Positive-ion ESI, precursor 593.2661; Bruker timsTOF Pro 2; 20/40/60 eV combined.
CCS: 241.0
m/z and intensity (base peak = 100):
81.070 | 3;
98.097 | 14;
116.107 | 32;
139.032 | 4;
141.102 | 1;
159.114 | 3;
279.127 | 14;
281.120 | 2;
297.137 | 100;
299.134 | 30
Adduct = [2M+H]+
Neutral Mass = 296.1292
Formula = C15H21ClN2O2
Smiles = CC(NC(=O)NCC1CCCC1O)c1ccccc1Cl
